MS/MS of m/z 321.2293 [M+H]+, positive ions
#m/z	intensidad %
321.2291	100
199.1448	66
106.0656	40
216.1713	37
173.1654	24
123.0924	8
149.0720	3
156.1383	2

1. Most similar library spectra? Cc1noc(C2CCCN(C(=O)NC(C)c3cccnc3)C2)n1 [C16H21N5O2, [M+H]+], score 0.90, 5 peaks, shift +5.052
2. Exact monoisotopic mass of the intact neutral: 320.2212
3. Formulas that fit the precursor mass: C17H28N4O2 (+2.5 ppm), C17H36OS2 (+4.0 ppm), C12H29ClN8 (+5.2 ppm), C12H26F2N8 (-8.8 ppm); 11 CHNOPSFCl formulas within 10 ppm
4. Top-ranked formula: C17H28N4O2
5. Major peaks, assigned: 216.1713 C10H22N3O2+; 199.1448 C10H19N2O2+; 173.1654 C9H21N2O+; 123.0924 C7H11N2+; 106.0656 C7H8N+
6. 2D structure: CC(C)CN1CCOC(CNC(=O)NCCc2ccncc2)C1
7. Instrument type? Bruker timsTOF Pro 2
8. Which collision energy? 20 eV
9. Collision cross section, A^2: 170.7
